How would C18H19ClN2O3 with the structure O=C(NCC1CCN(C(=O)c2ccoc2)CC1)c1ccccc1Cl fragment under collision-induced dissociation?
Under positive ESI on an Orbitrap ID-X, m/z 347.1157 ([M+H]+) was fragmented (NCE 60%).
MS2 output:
95.012 100; 98.096 13; 129.010 2; 138.994 89
